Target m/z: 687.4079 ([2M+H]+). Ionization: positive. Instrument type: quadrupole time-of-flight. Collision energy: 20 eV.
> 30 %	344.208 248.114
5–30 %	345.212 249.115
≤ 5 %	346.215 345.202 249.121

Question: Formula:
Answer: C18H25N5O2
Question: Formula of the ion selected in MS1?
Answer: C36H51N10O4+
Question: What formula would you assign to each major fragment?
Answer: 344.208 C18H26N5O2+; 248.114 C11H14N5O2+
Question: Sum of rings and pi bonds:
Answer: 9
Question: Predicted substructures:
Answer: amide, benzene ring
Question: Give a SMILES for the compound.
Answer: CC(OC1CCCCCC1)C(=O)NCc1ccc(-c2nnn[nH]2)cc1
